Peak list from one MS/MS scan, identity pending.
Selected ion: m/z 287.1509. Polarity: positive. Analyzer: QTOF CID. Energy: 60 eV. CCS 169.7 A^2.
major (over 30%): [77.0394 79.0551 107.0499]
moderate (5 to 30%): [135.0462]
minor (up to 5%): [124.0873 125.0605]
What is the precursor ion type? [M+H]+. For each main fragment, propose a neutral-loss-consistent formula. 107.0499 C7H7O+, 79.0551 C6H7+, 77.0394 C6H5+. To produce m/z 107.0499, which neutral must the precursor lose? C8H12N4O. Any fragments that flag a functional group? 77.0394 = phenyl. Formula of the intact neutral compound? C15H18N4O2. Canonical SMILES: Cc1nc(C2CCN(C(=O)c3ccc(C)c(O)c3)C2)n[nH]1.
